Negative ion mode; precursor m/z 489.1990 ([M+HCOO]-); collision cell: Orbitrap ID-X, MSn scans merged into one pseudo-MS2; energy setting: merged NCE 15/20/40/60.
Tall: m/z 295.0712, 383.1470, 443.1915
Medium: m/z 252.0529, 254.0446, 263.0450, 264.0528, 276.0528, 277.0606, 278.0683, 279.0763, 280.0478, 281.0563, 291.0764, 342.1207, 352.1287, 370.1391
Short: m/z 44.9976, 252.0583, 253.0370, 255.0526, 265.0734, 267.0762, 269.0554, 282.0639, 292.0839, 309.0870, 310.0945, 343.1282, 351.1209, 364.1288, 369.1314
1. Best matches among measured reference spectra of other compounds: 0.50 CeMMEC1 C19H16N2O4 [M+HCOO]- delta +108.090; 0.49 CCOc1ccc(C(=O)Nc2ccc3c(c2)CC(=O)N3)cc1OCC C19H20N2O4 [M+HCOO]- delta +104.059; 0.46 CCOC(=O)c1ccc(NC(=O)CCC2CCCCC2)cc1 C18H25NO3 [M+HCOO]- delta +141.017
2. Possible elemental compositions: C22H28N4O6 (-0.2 ppm), C19H32ClF3N2O4 (+1.2 ppm), C25H33ClN2OS (+1.3 ppm), C23H38ClO2PS (-2.4 ppm), C15H30F6N4O2S (+3.2 ppm); 77 CHNOPSFCl formulas within 5 ppm
3. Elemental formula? C22H28N4O6
4. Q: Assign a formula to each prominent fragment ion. 443.1915 C22H27N4O6-; 370.1391 C19H20N3O5-; 352.1287 C19H18N3O4-; 295.0712 C16H11N2O4-; 277.0606 C16H9N2O3-
5. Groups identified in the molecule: ketone, phenol, alcohol, secondary amine, aniline nitrogen, benzene ring
6. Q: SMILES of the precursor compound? O=C1c2c(O)ccc(O)c2C(=O)c2c(NCCNCCO)ccc(NCCNCCO)c21
7. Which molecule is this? mitoxantrone
